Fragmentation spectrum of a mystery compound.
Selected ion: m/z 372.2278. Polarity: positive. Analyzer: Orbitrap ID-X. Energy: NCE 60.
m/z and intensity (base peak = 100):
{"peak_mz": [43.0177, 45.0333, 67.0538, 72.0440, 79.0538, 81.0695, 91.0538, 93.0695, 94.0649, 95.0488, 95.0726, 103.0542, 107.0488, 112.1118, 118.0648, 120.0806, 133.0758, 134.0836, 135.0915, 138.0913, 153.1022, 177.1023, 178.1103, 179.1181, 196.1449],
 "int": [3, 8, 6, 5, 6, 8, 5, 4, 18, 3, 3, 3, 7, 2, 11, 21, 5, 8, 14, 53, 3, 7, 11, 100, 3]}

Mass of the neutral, [M+H]+ basis: 372.2278 - 1.0073 = 371.2205 Da
Formula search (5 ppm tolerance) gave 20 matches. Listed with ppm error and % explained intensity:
C21H29N3O3 -1.0 ppm, 100%
C16H30ClN7O +1.3 ppm, 100%
C15H30N7O2P +1.8 ppm, 100%
Fragment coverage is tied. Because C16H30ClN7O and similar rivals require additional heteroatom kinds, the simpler C21H29N3O3 is chosen (-1.0 ppm; RDBE 9).
Taking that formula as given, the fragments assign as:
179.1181 C10H15N2O+, loss of C11H15NO2
138.0913 C8H12NO+, loss of C13H18N2O2
135.0915 C8H11N2+, loss of C13H19NO3
120.0806 C8H10N+, loss of C13H20N2O3
94.0649 C6H8N+, loss of C15H22N2O3
Structure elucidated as Cc1nc2c(n1CCO)CCC(NC(=O)Cc1cccc(OC(C)C)c1)C2; its formula is C21H29N3O3.
